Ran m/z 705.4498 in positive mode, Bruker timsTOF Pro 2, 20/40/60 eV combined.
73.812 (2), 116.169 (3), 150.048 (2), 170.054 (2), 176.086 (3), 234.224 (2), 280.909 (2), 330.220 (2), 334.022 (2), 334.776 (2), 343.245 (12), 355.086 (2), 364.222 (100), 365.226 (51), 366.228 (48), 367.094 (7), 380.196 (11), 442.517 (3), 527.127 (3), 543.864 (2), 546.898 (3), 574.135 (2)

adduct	[2M+Na]+
formula	C17H31N3O4
precursor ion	C34H62N6NaO8+
groups	ester, amide, methoxy, urea, piperidine
smiles	COC(=O)C(CNC(=O)C1CCCN(C(=O)N(C)C)C1)CC(C)C
name	methyl 2-({[1-(dimethylcarbamoyl)piperidin-3-yl]formamido}methyl)-4-methylpentanoate
